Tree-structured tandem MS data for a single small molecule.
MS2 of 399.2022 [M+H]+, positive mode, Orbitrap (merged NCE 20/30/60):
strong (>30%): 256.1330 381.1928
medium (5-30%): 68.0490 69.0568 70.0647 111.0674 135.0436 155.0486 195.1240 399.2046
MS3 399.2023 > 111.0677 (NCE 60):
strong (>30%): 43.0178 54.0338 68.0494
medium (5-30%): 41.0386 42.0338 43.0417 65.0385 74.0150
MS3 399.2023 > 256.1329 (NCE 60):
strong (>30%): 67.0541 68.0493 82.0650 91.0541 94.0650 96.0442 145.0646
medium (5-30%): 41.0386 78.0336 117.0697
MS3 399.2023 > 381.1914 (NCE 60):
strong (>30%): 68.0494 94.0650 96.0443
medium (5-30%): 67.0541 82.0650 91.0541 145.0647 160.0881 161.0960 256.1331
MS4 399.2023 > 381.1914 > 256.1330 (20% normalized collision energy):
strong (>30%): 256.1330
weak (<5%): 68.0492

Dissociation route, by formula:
C21H27N4O4+ -(C15H18N3O3)-> C6H9NO+
C21H27N4O4+ -(C5H9N3O2)-> C16H18NO2+
C21H27N4O4+ -(H2O)-> C21H25N4O3+ -(C5H7N3O)-> C16H18NO2+
formula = C21H26N4O4
smiles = CC(=O)Nc1cnn(C2CCN(C(=O)COc3cccc4c3OC(C)(C)C4)C2)c1
